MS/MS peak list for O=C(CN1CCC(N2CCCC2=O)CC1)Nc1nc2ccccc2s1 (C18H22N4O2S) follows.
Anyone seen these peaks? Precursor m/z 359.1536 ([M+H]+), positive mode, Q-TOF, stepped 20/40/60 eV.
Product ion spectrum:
96.0819	23	C6H10N+
98.0974	3	C6H12N+
110.0974	8	C7H12N+
124.0765	6	C7H10NO+
138.0922	81	C8H12NO+
151.0331	4	C7H7N2S+
152.1076	4	C9H14NO+
181.1341	62	C10H17N2O+
209.1293	5	C11H17N2O2+
359.1542	100	C18H23N4O2S+
